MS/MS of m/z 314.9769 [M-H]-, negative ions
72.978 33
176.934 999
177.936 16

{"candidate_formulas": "C12H10Cl2N2O2S (+0.5 ppm), C12H6F2O6S (-3.6 ppm), C11H7ClFN2O4P (+8.2 ppm); 84 CHNOPSFCl formulas within 10 ppm", "formula": "C12H10Cl2N2O2S", "smiles": "Cc1cc(NC(=O)CSc2c(Cl)cccc2Cl)on1", "instrument": "Bruker timsTOF Pro 2", "collision_energy": "40 eV", "ccs": "166.2"}
